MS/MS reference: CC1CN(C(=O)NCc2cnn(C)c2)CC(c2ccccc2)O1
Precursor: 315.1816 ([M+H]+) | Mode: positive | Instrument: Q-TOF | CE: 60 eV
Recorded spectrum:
77.039 3
83.061 6
91.055 6
95.061 100
103.055 9
105.071 3
130.066 3
138.067 14
